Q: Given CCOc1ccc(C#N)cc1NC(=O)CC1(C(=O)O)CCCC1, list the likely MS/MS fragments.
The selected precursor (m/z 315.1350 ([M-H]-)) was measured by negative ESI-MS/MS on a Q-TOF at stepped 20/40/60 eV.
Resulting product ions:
"105.0222","36"  "109.0661","58"  "132.0330","999"  "133.0409","893"  "153.0555","301"  "161.0718","392"  "315.1348","174"
